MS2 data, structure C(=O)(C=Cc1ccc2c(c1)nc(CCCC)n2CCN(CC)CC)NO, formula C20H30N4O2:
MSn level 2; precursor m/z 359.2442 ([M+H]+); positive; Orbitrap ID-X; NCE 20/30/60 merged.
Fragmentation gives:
Dominant: [100.1118 [C6H14N+]]
Intermediate: [44.0494 [C2H6N+], 72.0806 [C4H10N+], 359.2446 [C20H31N4O2+]]
